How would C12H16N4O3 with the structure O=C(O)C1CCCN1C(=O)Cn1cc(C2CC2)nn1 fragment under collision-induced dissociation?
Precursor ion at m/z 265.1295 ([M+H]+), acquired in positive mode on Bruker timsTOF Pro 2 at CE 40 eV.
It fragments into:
[68.050 | 43 (C4H6N+); 70.066 | 619 (C4H8N+); 80.050 | 25 (C5H6N+); 82.040 | 50 (C3H4N3+); 83.073 | 23 (C5H9N+); 94.066 | 63 (C6H8N+); 95.061 | 29; 98.061 | 794 (C5H8NO+); 100.076 | 999 (C5H10NO+); 110.072 | 367 (C5H8N3+); 112.077 | 109 (C6H10NO+); 114.055 | 48 (C5H8NO2+); 122.072 | 56 (C6H8N3+); 128.071 | 506 (C6H10NO2+); 150.067 | 46 (C7H8N3O+); 156.067 | 92 (C7H10NO3+); 163.088 | 27]
